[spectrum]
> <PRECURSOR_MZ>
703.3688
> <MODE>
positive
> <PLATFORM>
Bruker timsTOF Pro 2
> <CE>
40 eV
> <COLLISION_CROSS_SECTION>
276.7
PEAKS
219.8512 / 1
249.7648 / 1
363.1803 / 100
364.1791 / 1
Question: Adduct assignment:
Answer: [2M+Na]+
Question: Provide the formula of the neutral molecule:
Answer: C19H24N4O2
Question: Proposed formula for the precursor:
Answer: C38H48N8NaO4+
